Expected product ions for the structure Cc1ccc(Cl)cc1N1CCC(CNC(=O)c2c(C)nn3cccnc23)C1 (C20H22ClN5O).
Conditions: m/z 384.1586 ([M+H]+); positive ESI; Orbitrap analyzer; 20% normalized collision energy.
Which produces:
m=160.050 i=999 = C8H6N3O+
m=173.082 i=46 = C9H9N4+
m=178.061 i=995
m=206.073 i=25 = C12H13ClN+
m=208.089 i=23 = C12H15ClN+
m=251.095 i=91 = C13H16ClN2O+
m=384.158 i=786 = C20H23ClN5O+
